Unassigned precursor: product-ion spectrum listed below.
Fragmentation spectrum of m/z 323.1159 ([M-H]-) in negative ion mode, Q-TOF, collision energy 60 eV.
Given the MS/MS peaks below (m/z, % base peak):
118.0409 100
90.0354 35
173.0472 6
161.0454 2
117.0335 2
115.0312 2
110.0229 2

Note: [M-H]- assumed; M = 323.1159 + 1.0073 = 324.1232 Da.
Mass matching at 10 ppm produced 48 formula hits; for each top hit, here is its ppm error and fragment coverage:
C14H17FN4O4 -0.6 ppm, 100%
C10H16N10OS +0.8 ppm, 100%
C17H16N4O3 +2.9 ppm, 100%
C15H13FN8 -4.8 ppm, 100%
C12H17ClN8O +5.5 ppm, 100%
NOTE: C17H16N4O3 and C15H13FN8 tie on coverage -> reporting C17H16N4O3 (+2.9 ppm, RDBE 12)
Fragment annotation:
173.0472 C8H5N4O-, loss of C9H10O2
118.0409 C6H4N3-, loss of C11H11NO3
The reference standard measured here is 3-[(1H-1,2,3-benzotriazol-5-yl)formamido]-2-benzylpropanoic acid, C17H16N4O3, O=C(NCC(Cc1ccccc1)C(=O)O)c1ccc2[nH]nnc2c1.
